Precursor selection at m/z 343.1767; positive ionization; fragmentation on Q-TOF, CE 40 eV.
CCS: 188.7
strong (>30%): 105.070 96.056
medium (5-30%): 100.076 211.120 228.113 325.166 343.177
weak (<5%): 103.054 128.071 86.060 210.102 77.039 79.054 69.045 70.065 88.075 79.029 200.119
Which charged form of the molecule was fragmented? [M+H]+. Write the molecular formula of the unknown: C18H22N4O3. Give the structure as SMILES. Cc1ccccc1CC(=O)Nc1ccn(CC(=O)N2CCOCC2)n1. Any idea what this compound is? 2-(2-methylphenyl)-N-{1-[2-(morpholin-4-yl)-2-oxoethyl]-1H-pyrazol-3-yl}acetamide.
